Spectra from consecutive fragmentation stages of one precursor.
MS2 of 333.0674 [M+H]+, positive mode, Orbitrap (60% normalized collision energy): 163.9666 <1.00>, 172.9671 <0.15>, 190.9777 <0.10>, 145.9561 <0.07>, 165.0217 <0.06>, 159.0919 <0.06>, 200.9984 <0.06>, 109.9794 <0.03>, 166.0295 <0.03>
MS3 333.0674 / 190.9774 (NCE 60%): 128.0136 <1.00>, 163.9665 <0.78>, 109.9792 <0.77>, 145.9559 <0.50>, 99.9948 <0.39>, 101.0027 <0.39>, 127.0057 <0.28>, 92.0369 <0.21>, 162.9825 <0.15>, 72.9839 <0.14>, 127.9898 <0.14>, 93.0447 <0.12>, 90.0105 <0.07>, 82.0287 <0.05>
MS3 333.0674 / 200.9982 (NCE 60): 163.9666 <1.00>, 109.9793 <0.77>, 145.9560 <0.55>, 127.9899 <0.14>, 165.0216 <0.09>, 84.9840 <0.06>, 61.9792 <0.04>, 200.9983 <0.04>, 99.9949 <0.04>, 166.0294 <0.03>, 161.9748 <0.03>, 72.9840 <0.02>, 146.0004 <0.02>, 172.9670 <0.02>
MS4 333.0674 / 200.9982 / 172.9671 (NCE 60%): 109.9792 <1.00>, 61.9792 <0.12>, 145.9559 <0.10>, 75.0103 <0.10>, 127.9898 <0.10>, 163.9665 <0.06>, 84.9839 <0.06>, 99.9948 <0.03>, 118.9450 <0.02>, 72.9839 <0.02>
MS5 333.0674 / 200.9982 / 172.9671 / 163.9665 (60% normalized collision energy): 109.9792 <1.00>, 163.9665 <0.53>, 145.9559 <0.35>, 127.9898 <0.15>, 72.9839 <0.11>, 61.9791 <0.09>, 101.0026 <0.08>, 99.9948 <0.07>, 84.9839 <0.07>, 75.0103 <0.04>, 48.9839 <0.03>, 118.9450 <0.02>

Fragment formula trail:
C16H15Cl2N4+, minus C8H8N2 gives C8H7Cl2N2+, minus C2H4 gives C6H3Cl2N2+
{"formula": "C16H14Cl2N4", "smiles": "Cc1nc2ccccc2n1C1CN(c2ncc(Cl)cc2Cl)C1"}
